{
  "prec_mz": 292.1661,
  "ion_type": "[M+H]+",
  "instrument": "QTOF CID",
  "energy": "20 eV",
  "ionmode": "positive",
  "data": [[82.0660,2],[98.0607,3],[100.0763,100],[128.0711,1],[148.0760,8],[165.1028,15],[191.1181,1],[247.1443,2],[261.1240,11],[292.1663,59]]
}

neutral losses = CH5N (methylamine) to 261.1240
formula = C15H21N3O3
groups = amide, secondary amine, benzene ring, morpholine
smiles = C1COC(C)C(C(=O)NCc2cccc(C(=O)NC)c2)N1
name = (2R,3S)-2-methyl-N-{[3-(methylcarbamoyl)phenyl]methyl}morpholine-3-carboxamide
